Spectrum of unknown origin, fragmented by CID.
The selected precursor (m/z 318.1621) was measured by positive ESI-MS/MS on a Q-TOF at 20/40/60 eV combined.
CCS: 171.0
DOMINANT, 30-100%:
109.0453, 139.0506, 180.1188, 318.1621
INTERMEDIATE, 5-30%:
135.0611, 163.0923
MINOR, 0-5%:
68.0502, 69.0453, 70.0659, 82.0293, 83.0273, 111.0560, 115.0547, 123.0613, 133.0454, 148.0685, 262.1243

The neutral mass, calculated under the [M+H]+ assumption, is 318.1621 - 1.0073 = 317.1548 Da.
With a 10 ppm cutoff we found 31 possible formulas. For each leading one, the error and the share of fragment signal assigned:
C14H21F2N3O3 -0.9 ppm, 91%
C17H20FN3O2 +2.7 ppm, 94%
C10H17F2N9O +7.6 ppm, 55%
C14H24FN3O2S -7.9 ppm, 93%
C12H23N5O3S +8.4 ppm, 64%
Tie-break: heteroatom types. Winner C17H20FN3O2 (+2.7 ppm, RDBE 9); runner-up C14H24FN3O2S needs more element kinds.
Explained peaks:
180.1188 C11H15FN+, loss of C6H6N2O2
163.0923 C11H12F+, loss of C6H9N3O2
139.0506 C6H7N2O2+, loss of C11H14FN
135.0611 C9H8F+, loss of C8H13N3O2
115.0547 C9H7+, loss of C8H14FN3O2
109.0453 C7H6F+, loss of C10H15N3O2; fluorobenzyl
70.0659 C4H8N+, loss of C13H13FN2O2; pyrrolinium (proline/pyrrolidine immonium)
Pieces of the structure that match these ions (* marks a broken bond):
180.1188 *N1CCCC1Cc1cccc(F)c1
163.0923 *CCCC(*)Cc1cccc(F)c1
139.0506 *C(=O)CCc1nc(C)no1
135.0611 *CC(*)Cc1cccc(F)c1
All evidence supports C17H20FN3O2 with the connectivity C1CCN(C(=O)CCc2nc(C)no2)C1Cc1cccc(F)c1.
